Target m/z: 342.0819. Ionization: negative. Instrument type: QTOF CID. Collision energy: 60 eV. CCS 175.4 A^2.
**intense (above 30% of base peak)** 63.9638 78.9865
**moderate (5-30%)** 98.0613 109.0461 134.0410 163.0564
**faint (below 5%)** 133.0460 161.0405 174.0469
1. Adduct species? [M-H]-
2. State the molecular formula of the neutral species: C15H18FNO5S
3. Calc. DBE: 7
4. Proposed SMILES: CS(=O)(=O)Cc1ccc(F)cc1CNC(=O)C1(C(=O)O)CCC1
